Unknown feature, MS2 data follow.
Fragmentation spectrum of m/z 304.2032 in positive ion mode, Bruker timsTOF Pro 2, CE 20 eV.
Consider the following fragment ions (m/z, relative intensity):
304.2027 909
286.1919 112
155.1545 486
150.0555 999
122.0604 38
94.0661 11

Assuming [M+H]+, subtracting the adduct gives 304.2032 - 1.0073 = 303.1959 Da for the neutral.
12 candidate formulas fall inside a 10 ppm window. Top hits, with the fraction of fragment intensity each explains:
C10H25N9S +1.8 ppm, 90%
C17H25N3O2 +4.1 ppm, 99%
C10H22FN9O +9.2 ppm, 32%
The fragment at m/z 286.1919 argues against C10H25N9S, since only C17H25N3O2 gives a fit, namely C17H24N3O+.
Fragment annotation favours C17H25N3O2, with a +4.1 ppm error and RDBE of 7.
The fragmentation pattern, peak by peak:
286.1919 C17H24N3O+, loss of water (H2O)
155.1545 C9H19N2+, loss of C8H7NO2
150.0555 C8H8NO2+, loss of C9H18N2
122.0604 C7H8NO+, loss of C10H18N2O
Verdict: Cc1ccn(CC(=O)N2CCCCC2C2CCNC2)c(=O)c1 (formula C17H25N3O2).
